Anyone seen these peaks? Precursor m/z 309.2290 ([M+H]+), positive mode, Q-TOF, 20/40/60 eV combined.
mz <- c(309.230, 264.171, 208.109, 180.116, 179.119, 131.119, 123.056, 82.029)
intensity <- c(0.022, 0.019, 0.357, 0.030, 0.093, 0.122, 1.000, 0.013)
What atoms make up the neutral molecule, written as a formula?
C16H28N4O2
What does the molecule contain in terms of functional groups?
amide, pyrazole
Annotation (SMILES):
CCNC(=O)CN(CC)C(=O)c1c(C)nn(C(C)(C)C)c1C
Compound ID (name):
2-[1-(1-tert-butyl-3,5-dimethyl-1H-pyrazol-4-yl)-N-ethylformamido]-N-ethylacetamide
